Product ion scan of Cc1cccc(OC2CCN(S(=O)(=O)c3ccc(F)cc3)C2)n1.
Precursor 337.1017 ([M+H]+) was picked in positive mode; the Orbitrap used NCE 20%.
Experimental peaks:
>30% at m/z 110.060,228.049,337.101.
5-30% at m/z 158.991.
